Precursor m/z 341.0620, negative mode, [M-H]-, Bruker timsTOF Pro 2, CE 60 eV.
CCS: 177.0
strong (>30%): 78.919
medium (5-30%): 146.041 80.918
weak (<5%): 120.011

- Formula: C13H19BrN4O2
- Resolved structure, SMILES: CN(C)CC(=O)Nc1cnc(N2CCOCC2)c(Br)c1
